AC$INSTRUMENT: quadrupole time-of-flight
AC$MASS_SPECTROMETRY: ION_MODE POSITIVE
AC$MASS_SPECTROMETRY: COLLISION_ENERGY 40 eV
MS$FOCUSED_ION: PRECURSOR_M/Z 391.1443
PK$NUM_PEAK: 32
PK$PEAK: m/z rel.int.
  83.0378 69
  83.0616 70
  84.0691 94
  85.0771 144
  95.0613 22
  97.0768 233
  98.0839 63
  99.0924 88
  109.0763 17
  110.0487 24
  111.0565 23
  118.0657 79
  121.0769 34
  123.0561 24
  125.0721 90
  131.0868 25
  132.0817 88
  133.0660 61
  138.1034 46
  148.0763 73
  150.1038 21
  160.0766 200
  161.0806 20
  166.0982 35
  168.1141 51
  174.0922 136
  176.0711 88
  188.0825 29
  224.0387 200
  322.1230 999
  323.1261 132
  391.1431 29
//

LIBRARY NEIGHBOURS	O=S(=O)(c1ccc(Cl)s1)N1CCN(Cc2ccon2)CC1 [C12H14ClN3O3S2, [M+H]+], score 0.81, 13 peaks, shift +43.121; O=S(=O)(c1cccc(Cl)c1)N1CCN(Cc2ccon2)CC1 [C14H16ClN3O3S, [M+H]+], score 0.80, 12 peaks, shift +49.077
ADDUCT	[M+H]+
FORMULA	C18H22N4O4S
GROUPS	lactam, tertiary amine, sulfonamide, benzene ring, piperazine
SMILES	O=C1CCCc2cc(S(=O)(=O)N3CCN(Cc4ccon4)CC3)ccc2N1
